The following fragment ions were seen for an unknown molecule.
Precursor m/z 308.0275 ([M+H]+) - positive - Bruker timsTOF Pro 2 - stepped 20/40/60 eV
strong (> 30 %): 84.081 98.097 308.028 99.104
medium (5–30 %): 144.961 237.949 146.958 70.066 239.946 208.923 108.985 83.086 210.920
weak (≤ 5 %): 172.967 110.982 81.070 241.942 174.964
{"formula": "C12H15Cl2NO2S", "smiles": "CC1CCCN(S(=O)(=O)c2ccc(Cl)c(Cl)c2)C1", "name": "1-(3,4-dichlorobenzenesulfonyl)-3-methylpiperidine"}
